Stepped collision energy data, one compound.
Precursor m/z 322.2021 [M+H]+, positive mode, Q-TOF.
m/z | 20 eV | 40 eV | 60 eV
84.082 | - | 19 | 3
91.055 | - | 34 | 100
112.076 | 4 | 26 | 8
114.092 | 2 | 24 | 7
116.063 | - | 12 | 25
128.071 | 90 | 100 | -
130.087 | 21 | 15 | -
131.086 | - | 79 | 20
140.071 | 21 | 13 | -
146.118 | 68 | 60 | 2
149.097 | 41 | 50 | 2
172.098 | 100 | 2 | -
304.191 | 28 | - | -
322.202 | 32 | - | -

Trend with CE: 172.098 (C8H14NO3+) dominant early, 91.055 (C7H7+) dominant late.
What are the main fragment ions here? 304.191 C18H26NO3+, 172.098 C8H14NO3+, 149.097 C10H13O+, 146.118 C7H16NO2+, 140.071 C7H10NO2+, 131.086 C10H11+, 130.087 C6H12NO2+, 128.071 C6H10NO2+. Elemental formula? C18H27NO4. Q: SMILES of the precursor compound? COCC1CN(C(=O)C(C)(O)C(C)c2ccccc2)CC(C)O1.
